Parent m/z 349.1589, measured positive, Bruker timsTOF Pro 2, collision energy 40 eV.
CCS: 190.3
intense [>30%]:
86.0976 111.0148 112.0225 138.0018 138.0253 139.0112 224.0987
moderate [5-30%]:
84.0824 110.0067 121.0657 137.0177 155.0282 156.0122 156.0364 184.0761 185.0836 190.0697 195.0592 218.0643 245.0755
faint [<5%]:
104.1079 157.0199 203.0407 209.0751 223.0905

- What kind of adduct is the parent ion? [M+H]+
- Formulas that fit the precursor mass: C15H25FN2O4S (-0.8 ppm), C13H27F2O6P (+0.8 ppm), C18H24N2O3S (+2.5 ppm), C21H20F4 (+4.3 ppm), C13H28ClF2N2O2P (-8.3 ppm); 67 CHNOPSFCl formulas within 10 ppm
- From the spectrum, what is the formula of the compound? C18H24N2O3S
- Major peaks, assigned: 224.0987 C11H16N2OS+; 218.0643 C12H12NOS+; 138.0253 C6H6N2S+; 138.0018 C6H4NOS+; 137.0177 C6H5N2S+; 112.0225 C5H6NS+; 111.0148 C5H5NS+; 86.0976 C5H12N+
- Compound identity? N-(2-hydroxypentan-3-yl)-2-{2-[(4-methylphenoxy)methyl]-1,3-thiazol-4-yl}acetamide
- What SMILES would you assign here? CCC(NC(=O)Cc1csc(COc2ccc(C)cc2)n1)C(C)O
